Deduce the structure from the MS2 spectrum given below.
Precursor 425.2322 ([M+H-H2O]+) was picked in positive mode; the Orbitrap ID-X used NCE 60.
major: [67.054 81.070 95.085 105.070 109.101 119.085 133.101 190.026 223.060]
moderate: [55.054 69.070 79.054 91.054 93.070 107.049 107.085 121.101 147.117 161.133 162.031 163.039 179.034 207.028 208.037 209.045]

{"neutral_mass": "442.2355", "precursor_ion": "C26H33O5+", "fragments": "133.101 C10H13+; 109.101 C8H13+; 95.085 C7H11+", "formula": "C26H34O6", "rdbe": "10", "class": "Phenylpropanoids and polyketides > Coumarins and derivatives", "np_class": "Shikimates and Phenylpropanoids; Coumarins; Simple coumarins", "groups": "alcohol, methoxy, benzene ring", "smiles": "COc1cc2ccc(=O)oc2c(OC)c1OCC1C(C)=CCC2C(C)(C)C(O)CCC12C", "main_family": "Asteraceae"}
